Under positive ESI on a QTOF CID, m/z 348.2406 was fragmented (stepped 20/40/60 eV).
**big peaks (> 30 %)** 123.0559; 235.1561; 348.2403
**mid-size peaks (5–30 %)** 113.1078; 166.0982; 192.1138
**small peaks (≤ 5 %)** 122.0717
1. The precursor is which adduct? [M+H]+
2. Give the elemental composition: C18H29N5O2
3. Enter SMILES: Cc1cc(C(=O)N2CCN(C(C)C(=O)NC3CCCC3)CC2)nn1C
